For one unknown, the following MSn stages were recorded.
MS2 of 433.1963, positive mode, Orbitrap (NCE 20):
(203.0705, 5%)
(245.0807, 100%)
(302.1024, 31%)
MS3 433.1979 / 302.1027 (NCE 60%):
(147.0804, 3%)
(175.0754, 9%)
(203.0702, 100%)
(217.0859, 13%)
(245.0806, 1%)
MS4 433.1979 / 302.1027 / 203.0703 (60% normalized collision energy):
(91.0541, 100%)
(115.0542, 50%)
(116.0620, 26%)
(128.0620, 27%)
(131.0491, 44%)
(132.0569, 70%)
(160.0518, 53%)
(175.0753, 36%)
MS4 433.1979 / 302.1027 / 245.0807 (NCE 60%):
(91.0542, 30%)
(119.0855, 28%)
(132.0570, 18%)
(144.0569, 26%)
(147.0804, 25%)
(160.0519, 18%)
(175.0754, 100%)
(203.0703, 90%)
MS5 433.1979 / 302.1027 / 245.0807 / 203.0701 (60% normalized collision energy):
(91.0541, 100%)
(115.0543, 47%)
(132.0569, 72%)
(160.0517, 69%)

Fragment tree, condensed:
C22H29N2O7+, minus C6H13NO2 gives C16H16NO5+, minus C4H5NO2 gives C12H11O3+
C22H29N2O7+, minus C6H13NO2 gives C16H16NO5+, minus C2H3NO gives C14H13O4+, minus C2H2O gives C12H11O3+
ADDUCT: [M+H]+
FORMULA: C22H28N2O7
CLASS: Organic acids and derivatives > Carboxylic acids and derivatives
SMILES: Cc1c(CCC(=O)NCC(=O)NC(CC(C)C)C(=O)O)c(=O)oc2c(C)c(O)ccc12
NAME: EiM07-28458
